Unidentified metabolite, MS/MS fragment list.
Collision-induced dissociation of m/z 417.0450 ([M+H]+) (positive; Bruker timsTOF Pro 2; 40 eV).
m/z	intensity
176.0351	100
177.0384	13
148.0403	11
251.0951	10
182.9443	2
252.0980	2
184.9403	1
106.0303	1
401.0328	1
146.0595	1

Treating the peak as [M+H]+ leaves a neutral of 417.0450 - 1.0073 = 416.0377 Da.
The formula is C19H17BrN2O4 (+1.3 ppm, RDBE 12).
Assigned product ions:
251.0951 C16H13NO2+, loss of C3H5BrNO2
176.0351 C9H6NO3+, loss of C10H12BrNO
148.0403 C8H6NO2+, loss of C11H12BrNO2
The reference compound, O=C1COc2ccc(C(=O)N3CCOC(c4ccc(Br)cc4)C3)cc2N1, has the formula C19H17BrN2O4.
